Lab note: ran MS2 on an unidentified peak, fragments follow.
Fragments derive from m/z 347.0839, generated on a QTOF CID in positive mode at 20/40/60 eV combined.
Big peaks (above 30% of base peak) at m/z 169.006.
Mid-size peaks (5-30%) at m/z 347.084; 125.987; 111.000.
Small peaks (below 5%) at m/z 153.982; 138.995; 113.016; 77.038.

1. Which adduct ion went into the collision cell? [M+H]+
2. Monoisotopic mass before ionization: 346.0754
3. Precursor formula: C14H20ClN2O4S+
4. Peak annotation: 153.982 C7H3ClO2+, 111.000 C6H4Cl+
5. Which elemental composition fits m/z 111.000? C6H4Cl+
6. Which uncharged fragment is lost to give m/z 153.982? C7H17N2O2S
7. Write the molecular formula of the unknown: C14H19ClN2O4S
8. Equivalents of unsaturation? 6
9. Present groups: amide, methoxy, sulfonamide, benzene ring, piperidine, aryl chloride
10. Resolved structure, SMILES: COc1cc(Cl)ccc1C(=O)N1CCC(CS(N)(=O)=O)CC1
11. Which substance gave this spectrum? [1-(4-chloro-2-methoxybenzoyl)piperidin-4-yl]methanesulfonamide
